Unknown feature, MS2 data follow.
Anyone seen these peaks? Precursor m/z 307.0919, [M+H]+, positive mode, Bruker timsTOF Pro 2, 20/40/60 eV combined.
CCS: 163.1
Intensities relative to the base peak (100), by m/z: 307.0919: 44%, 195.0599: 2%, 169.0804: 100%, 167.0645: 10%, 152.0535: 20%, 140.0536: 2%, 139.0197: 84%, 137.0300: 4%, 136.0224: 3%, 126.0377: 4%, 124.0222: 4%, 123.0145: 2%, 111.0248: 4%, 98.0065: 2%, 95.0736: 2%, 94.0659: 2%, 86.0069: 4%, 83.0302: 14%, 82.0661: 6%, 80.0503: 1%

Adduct [M+H]+ -> M = 307.0919 - 1.0073 = 306.0846 Da
formula_candidates=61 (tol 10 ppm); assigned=C15H15FN2O2S; error=+2.6 ppm; rdbe=9
Explained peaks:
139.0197 C7H4FO2+, loss of C8H12N2S
126.0377 C6H8NS+, loss of C9H8FNO2
111.0248 C6H4FO+, loss of C9H12N2OS
83.0302 C5H4F+, loss of C10H12N2O2S
82.0661 C5H8N+, loss of C10H8FNO2S
Product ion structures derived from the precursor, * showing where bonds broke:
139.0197 *C(=O)c1c(O)cccc1F
111.0248 *c1c(O)cccc1F
82.0661 *C1CCN(*)CC1
In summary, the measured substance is O=C(c1c(O)cccc1F)N1CCC(c2nccs2)CC1, of composition C15H15FN2O2S.
